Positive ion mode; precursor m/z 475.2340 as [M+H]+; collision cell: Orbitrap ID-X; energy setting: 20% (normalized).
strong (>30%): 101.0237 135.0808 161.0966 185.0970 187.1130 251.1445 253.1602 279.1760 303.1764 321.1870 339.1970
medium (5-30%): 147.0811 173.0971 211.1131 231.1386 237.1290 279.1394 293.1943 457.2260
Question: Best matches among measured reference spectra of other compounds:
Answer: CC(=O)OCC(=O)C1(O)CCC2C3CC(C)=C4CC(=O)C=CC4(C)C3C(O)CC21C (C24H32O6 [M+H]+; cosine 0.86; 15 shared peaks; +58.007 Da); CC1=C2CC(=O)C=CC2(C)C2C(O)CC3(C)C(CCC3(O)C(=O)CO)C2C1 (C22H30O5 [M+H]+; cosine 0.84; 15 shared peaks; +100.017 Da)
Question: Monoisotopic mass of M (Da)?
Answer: 474.2254
Question: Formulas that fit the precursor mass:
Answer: C17H34ClF3N8S (-0.1 ppm), C22H30F4N4O3 (+2.8 ppm), C26H34O8 (+2.9 ppm), C16H31F4N8O2P (+5.0 ppm); 95 CHNOPSFCl formulas within 5 ppm
Question: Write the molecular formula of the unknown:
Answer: C26H34O8
Question: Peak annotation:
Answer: 321.1870 C22H25O2+; 253.1602 C18H21O+; 161.0966 C11H13O+
